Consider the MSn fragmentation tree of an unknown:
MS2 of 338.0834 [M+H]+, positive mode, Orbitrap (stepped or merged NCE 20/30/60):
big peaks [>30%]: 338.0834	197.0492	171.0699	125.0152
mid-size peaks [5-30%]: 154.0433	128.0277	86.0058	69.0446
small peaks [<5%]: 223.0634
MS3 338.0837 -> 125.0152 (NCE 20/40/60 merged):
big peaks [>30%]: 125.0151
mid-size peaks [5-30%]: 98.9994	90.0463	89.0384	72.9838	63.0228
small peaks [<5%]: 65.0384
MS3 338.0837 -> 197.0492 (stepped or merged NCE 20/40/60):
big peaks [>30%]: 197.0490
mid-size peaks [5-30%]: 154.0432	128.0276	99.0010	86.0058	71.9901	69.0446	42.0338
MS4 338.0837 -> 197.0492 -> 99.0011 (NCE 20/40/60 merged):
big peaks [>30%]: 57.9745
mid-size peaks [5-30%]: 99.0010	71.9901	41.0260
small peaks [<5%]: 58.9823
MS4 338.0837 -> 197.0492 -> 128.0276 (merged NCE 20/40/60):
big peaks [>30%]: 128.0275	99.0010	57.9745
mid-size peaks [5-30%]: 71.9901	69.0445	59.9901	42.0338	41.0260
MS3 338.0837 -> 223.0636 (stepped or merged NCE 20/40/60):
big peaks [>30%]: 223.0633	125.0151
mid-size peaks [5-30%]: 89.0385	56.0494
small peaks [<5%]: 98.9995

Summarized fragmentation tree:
C14H17ClN5OS+ -(C7H11N5OS)-> C7H6Cl+
C14H17ClN5OS+ -(C7H8ClN)-> C7H9N4OS+ -(C4H6N2O)-> C3H3N2S+
C14H17ClN5OS+ -(C7H8ClN)-> C7H9N4OS+ -(C3H3NO)-> C4H6N3S+
C14H17ClN5OS+ -(C3H5N3S)-> C11H12ClN2O+
Give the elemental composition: C14H16ClN5OS. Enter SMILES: Cc1nnc(N2CC(NC(=O)NCc3ccc(Cl)cc3)C2)s1.
